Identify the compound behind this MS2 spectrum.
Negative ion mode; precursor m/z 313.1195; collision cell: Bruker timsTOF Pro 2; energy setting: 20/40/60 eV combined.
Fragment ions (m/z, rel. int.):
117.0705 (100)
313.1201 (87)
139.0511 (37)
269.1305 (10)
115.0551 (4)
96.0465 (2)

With [M-H]- as the ion type, we get M = 313.1195 + 1.0073 = 314.1268.
10 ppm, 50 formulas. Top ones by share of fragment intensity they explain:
C17H18N2O4 +0.4 ppm, 100%
C10H18N8O2S -1.8 ppm, 100%
C12H19ClN6O2 +3.1 ppm, 100%
C14H19FN2O5 -3.3 ppm, 100%
C11H19N6O3P +3.7 ppm, 100%
Candidate C17H18N2O4 preferred (+0.4 ppm, RDBE 10); candidates such as C10H18N8O2S achieve the same coverage only with more heteroatom kinds.
Candidate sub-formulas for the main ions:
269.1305 C16H17N2O2-, loss of carbon dioxide (CO2)
139.0511 C6H7N2O2-, loss of C11H10O2
117.0705 C9H9-, loss of C8H8N2O4
115.0551 C9H7-, loss of C8H10N2O4
Fragments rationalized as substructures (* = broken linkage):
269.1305 *C1CN(C(=O)c2coc(CC)n2)CC1c1ccccc1
139.0511 *N(*)C(=O)c1coc(CC)n1
Hence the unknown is CCc1nc(C(=O)N2CC(C(=O)O)C(c3ccccc3)C2)co1, corresponding to C17H18N2O4.
